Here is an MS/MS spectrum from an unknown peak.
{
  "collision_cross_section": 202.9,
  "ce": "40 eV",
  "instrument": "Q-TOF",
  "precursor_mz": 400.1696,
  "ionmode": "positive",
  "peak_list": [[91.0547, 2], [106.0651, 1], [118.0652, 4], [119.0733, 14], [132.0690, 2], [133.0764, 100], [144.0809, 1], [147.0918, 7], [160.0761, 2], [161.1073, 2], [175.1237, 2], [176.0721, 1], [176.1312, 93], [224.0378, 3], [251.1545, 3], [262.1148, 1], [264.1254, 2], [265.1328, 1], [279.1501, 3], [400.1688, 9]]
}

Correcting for [M+H]+, the parent compound comes out at 400.1696 - 1.0073 = 399.1623 Da.
Accurate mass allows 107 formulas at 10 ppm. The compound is C21H25N3O3S (+1.7 ppm, 11 rings plus double bonds).
Diagnostic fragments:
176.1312 C11H16N2+, loss of C10H10NO3S
147.0918 C9H11N2+, loss of C12H15NO3S
133.0764 C8H9N2+, loss of C13H17NO3S
119.0733 C8H9N+, loss of C13H17N2O3S
118.0652 C8H8N+, loss of C13H18N2O3S
This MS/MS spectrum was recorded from c1(NS(=O)(=O)c2ccc3c(c2)C(C)(C)C(=O)N3)cccc2c1CN(CCC)C2, which has the formula C21H25N3O3S.
